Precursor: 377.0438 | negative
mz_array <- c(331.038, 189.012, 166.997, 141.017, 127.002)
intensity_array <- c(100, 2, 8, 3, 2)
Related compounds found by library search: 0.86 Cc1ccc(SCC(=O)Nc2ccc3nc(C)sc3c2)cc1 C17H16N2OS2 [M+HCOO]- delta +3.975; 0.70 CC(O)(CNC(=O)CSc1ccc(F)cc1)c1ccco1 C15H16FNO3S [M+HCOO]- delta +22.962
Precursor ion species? [M+HCOO]-
Mass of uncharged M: 332.0453
Write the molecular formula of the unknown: C16H13FN2OS2
Which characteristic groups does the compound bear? amide; thioether; benzene ring; thiazole; aryl fluoride
Identify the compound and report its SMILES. Cc1nc2cc(NC(=O)CSc3ccc(F)cc3)ccc2s1
Instrument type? Orbitrap ID-X
Which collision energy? 20% (normalized)
